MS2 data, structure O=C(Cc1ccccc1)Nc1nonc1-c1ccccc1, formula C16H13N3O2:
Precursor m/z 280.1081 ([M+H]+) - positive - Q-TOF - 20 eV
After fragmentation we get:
strong (>30%): 91.0545 [C7H7+] 120.0449
medium (5-30%): 77.0388 [C6H5+] 119.0609 [C7H7N2+] 161.0718 162.0669 [C8H8N3O+] 250.1108 280.1087 [C16H14N3O2+]
weak (<5%): 119.0496 [C8H7O+] 133.0527 [C8H7NO+] 262.0982 [C16H12N3O+]
CCS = 157.1
